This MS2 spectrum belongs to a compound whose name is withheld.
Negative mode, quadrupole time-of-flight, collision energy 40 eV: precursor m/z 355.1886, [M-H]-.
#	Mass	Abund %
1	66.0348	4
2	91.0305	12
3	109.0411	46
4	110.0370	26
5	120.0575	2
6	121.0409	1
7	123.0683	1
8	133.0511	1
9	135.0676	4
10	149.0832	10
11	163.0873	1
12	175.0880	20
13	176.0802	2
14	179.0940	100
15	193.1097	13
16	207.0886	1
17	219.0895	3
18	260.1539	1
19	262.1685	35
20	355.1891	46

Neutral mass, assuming [M-H]-: 355.1886 + 1.0073 = 356.1959 Da.
44 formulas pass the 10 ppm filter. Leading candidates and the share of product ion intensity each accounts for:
C18H24N6O2 -0.6 ppm, 100%
C13H25ClN10 +1.8 ppm, 100%
C17H28N2O6 +3.2 ppm, 100%
Explained-intensity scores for C18H24N6O2 and C13H25ClN10 are indistinguishable; the molecular formula is C18H24N6O2 (-0.6 ppm, RDBE 10).
Fragments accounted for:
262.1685 C13H20N5O-, loss of C5H3NO
193.1097 C9H13N4O-, loss of C9H10N2O
179.0940 C8H11N4O-, loss of C10H12N2O
175.0880 C10H11N2O-, loss of C8H12N4O
109.0411 C5H5N2O-, loss of C13H18N4O
Bond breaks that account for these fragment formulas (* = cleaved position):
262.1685 *NC1CCCN(c2cc(N3CCOCC3)ncn2)C1
179.0940 *N(*)c1cc(N2CCOCC2)ncn1
175.0880 *CCCC(C*)NC(=O)c1ccc[nH]1
109.0411 *NC(=O)c1ccc[nH]1
Pretty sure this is N-{1-[6-(morpholin-4-yl)pyrimidin-4-yl]piperidin-3-yl}-1H-pyrrole-2-carboxamide, C18H24N6O2, SMILES O=C(NC1CCCN(c2cc(N3CCOCC3)ncn2)C1)c1ccc[nH]1.
